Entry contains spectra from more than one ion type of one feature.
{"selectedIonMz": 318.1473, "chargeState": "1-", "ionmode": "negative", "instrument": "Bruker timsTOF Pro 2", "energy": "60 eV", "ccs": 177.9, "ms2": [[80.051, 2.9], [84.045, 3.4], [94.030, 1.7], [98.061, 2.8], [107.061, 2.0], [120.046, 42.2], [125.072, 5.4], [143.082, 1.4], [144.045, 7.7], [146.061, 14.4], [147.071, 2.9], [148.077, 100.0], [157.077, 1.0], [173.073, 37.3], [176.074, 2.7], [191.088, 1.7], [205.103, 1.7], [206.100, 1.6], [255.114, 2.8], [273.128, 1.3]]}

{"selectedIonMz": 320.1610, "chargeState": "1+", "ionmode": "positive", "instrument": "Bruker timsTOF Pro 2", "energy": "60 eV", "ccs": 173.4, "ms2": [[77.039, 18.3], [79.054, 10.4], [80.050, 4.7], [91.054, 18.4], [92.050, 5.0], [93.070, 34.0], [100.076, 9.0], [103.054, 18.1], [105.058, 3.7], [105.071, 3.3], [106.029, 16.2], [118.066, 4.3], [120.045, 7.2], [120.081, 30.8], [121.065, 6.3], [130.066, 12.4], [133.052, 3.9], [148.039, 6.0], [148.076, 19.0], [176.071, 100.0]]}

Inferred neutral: 319.1546 from 318.1473 as [M-H]-, 319.1537 from 320.1610 as [M+H]+
What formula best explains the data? C16H21N3O4. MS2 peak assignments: from the [M-H]- precursor, 173.073 C10H9N2O-, 148.077 C9H10NO-, 146.061 C9H8NO-, 144.045 C9H6NO-, 120.046 C7H6NO-. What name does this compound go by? 3-hydroxy-1-(2-oxo-1,2,5,6,7,8-hexahydroquinoline-3-carbonyl)piperidine-3-carboxamide. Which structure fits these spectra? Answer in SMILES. NC(=O)C1(O)CCCN(C(=O)c2cc3c([nH]c2=O)CCCC3)C1.
